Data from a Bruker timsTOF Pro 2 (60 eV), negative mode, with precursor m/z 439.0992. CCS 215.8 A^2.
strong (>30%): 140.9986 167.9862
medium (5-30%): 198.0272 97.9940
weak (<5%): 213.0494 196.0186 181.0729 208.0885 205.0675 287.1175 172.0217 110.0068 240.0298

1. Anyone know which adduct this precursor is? [M-H]-
2. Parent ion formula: C22H20ClN4O2S-
3. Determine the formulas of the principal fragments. 213.0494 C12H9N2S-; 167.9862 C7H3ClNO2-
4. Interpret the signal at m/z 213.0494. C12H9N2S-
5. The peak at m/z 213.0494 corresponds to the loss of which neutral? C10H11ClN2O2
6. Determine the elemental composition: C22H21ClN4O2S
7. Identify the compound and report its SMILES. c1(NC(=O)CN(C)Cc2c(-c3ccccc3)nc3sccn23)cc(Cl)ccc1OC
8. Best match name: N-(5-chloro-2-methoxyphenyl)-2-[methyl({6-phenylimidazo[2,1-b][1,3]thiazol-5-yl}methyl)amino]acetamide
